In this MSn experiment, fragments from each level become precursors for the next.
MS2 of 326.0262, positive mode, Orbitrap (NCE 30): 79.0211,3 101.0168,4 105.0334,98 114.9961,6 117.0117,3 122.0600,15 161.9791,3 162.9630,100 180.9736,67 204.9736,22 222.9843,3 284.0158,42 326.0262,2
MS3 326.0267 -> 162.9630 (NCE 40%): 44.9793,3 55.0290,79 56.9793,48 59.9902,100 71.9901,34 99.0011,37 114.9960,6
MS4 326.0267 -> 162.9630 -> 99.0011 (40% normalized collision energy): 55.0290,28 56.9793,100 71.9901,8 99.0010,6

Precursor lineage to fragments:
C12H12N3O4S2+ -(C9H9NO2)-> C3H3N2O2S2+ -(O2S)-> C3H3N2S+
Adduct	[M+H]+
Formula	C12H11N3O4S2
Smiles	CC(=O)Nc1ncc(S(=O)(=O)NC(=O)c2ccccc2)s1
